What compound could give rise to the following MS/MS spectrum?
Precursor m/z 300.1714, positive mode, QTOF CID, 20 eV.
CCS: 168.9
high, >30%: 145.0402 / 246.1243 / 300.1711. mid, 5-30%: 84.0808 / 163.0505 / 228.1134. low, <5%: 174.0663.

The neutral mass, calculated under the [M+H]+ assumption, is 300.1714 - 1.0073 = 299.1641 Da.
With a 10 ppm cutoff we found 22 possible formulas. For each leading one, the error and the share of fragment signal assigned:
C9H23ClFN7O +1.5 ppm, 99%
C17H21N3O2 +2.5 ppm, 100%
C12H22ClN7 +5.4 ppm, 96%
Best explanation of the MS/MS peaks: C17H21N3O2 (+2.5 ppm, RDBE 9).
Fragment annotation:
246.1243 C13H16N3O2+, loss of C4H6
228.1134 C13H14N3O+, loss of C4H8O
145.0402 C8H5N2O+, loss of C9H17NO
84.0808 C5H10N+, loss of C12H12N2O2; tetrahydropyridinium (piperidine type)
Candidate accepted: O=C(c1cccc2[nH]cnc12)N1CCCC(OCC2CC2)C1, C17H21N3O2.
